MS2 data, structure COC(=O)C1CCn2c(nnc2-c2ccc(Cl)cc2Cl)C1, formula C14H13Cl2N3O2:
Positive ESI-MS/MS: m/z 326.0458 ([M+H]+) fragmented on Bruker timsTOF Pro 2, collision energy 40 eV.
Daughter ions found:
266.0253, int 100 C12H10Cl2N3+ / 326.0466, int 39 C14H14Cl2N3O2+ / 171.9726, int 10 / 264.0099, int 7 C12H8Cl2N3+ / 95.0611, int 5 / 225.9936, int 5 C9H6Cl2N3+ / 78.0343, int 3 / 227.0016, int 3 / 294.0196, int 3 C13H10Cl2N3O+ / 251.0017, int 2
Ion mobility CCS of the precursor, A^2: 169.8
